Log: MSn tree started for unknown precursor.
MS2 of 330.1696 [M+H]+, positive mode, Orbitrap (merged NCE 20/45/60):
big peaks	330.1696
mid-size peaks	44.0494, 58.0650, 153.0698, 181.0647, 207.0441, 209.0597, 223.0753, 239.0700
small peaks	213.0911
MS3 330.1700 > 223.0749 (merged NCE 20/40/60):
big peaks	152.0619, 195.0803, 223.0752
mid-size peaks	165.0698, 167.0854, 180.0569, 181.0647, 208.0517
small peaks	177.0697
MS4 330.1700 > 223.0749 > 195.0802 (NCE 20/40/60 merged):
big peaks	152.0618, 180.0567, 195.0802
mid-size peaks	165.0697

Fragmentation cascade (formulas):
C19H24NO4+ -(C4H13NO2)-> C15H11O2+ -(CO)-> C14H11O+
Formula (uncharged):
C19H23NO4
Class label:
Morphinans
Translate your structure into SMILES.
COC1=CC2C3Cc4ccc(OC)c(O)c4C2(CCN3C)CC1=O
Structure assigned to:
Sinomenine
Which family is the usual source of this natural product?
Menispermaceae
